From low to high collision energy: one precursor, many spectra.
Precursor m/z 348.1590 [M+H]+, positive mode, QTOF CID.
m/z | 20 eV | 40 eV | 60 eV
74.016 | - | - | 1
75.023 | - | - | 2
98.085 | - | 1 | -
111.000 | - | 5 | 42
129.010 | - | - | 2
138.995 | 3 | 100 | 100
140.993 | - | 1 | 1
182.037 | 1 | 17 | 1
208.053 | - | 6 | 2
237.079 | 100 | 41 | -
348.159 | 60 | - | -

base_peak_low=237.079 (C12H14ClN2O+); base_peak_high=138.995 (C7H4ClO+)
Fragments: 237.079 C12H14ClN2O+; 182.037 C9H9ClNO+; 138.995 C7H4ClO+; 111.000 C6H4Cl+
Formula: C17H22ClN5O
Name: 1-(4-chlorobenzoyl)-4-[(4-ethyl-5-methyl-4H-1,2,4-triazol-3-yl)methyl]piperazine
Smiles: C1CN(C(=O)c2ccc(Cl)cc2)CCN1Cc1nnc(C)n1CC
